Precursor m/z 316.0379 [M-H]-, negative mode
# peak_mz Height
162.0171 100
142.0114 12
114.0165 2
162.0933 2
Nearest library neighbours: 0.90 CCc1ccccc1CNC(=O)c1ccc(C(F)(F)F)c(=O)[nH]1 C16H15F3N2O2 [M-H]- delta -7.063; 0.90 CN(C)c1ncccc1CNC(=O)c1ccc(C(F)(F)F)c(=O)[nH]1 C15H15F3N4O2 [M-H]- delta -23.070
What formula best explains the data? C12H10F3N3O2S
Assign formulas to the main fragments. 162.0171 C6H3F3NO-; 142.0114 C6H2F2NO-
Unsaturation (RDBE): 8
Functional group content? amide, pyridine, thiazole, trifluoromethyl
Best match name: N-(4-{[2-oxo-3-(trifluoromethyl)-1,2-dihydropyridin-1-yl]methyl}-1,3-thiazol-2-yl)acetamide
Give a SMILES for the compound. CC(=O)Nc1nc(Cn2cccc(C(F)(F)F)c2=O)cs1
Instrument: Bruker timsTOF Pro 2
CE: 40 eV
Collision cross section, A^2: 168.2
